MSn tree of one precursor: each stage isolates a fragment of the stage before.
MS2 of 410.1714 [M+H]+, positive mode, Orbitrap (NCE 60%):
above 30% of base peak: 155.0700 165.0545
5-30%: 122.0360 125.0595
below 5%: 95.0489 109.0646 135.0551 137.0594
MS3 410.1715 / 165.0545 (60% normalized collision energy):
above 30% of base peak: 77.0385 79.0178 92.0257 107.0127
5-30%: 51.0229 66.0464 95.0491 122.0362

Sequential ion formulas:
C22H24N3O5+, minus C13H15N3O2 gives C9H9O3+
FORMULA	C22H23N3O5
SMILES	COc1ccc(-c2noc(C3CCCN3C(=O)c3c(OC)cccc3OC)n2)cc1
NAME	5-[1-(2,6-DIMETHOXYBENZOYL)PYRROLIDIN-2-YL]-3-(4-METHOXYPHENYL)-1,2,4-OXADIAZOLE
